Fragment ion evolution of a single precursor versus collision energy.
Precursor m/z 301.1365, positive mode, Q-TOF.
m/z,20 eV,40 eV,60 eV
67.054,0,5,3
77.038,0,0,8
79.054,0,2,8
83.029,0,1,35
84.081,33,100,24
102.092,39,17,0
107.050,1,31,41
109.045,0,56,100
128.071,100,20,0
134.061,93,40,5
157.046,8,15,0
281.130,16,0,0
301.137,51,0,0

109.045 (C7H6F+) becomes the base peak at high energy, while 128.071 (C6H10NO2+) holds that role at low energy.
{"adduct": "[M+H]+", "fragments": "281.130 C14H18FN2O3+, 157.046 C8H7F2O+, 134.061 C8H8NO+, 128.071 C6H10NO2+, 109.045 C7H6F+, 107.050 C7H7O+, 102.092 C5H12NO+, 84.081 C5H10N+", "formula": "C14H18F2N2O3", "smiles": "O=C(NCc1ccccc1OC(F)F)N1CCC(O)CC1"}
